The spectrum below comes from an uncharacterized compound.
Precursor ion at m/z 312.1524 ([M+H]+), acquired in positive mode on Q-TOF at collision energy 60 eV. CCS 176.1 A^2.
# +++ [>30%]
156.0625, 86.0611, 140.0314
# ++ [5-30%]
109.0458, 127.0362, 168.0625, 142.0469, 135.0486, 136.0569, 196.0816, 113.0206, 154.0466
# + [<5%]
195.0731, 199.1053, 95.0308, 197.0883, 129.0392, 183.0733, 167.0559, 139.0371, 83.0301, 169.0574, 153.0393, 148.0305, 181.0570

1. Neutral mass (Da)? 311.1445
2. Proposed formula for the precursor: C15H20F2N3O2+
3. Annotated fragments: 196.0816 C10H10F2N2+; 168.0625 C9H8F2N+; 156.0625 C8H8F2N+; 142.0469 C7H6F2N+; 140.0314 C7H4F2N+; 127.0362 C7H5F2+; 113.0206 C6H3F2+; 86.0611 C4H8NO+
4. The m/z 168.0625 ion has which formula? C9H8F2N+
5. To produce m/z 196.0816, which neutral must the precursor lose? C5H10NO2
6. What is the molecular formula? C15H19F2N3O2
7. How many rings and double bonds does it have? 7
8. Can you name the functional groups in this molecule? amide; secondary amine; aniline nitrogen; benzene ring; piperazine; morpholine; aryl fluoride
9. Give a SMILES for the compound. O=C(C1CNCCO1)N1CCN(c2cc(F)ccc2F)CC1
